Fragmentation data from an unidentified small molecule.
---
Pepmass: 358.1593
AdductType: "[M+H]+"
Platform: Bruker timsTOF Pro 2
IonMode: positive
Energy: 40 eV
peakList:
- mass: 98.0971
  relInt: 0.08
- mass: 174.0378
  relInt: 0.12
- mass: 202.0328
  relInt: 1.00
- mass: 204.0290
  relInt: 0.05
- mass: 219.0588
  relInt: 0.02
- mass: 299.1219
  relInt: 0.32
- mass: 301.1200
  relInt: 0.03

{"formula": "C19H23N3O2S", "smiles": "CNC(=O)C1(NC(=O)c2ccc(-c3cccs3)nc2C)CCCCC1"}
